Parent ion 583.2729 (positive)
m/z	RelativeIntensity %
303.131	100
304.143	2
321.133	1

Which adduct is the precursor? [2M+Na]+. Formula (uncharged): C14H20N2O4. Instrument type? Bruker timsTOF Pro 2. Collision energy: 20 eV. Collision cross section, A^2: 228.6.
